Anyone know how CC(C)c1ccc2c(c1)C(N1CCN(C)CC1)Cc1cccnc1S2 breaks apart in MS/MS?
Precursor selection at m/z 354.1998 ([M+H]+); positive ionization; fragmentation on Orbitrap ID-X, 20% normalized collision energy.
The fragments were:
strong (>30%): 254.1000 [C16H16NS+]
medium (5-30%): 212.0533 [C13H10NS+] 101.1074 [C5H13N2+]
weak (<5%): 354.2002 [C21H28N3S+]
